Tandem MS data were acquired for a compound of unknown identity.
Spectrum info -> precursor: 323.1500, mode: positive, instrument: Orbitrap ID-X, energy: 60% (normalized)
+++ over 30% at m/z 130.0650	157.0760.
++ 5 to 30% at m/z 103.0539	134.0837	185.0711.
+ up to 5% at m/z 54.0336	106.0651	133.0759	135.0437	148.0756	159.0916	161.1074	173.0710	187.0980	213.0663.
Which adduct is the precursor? [M+H]+
Deduce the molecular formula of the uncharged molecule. C18H18N4O2
Annotated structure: O=C(Cn1cc(-c2ccccc2)ncc1=O)NCCn1cccc1
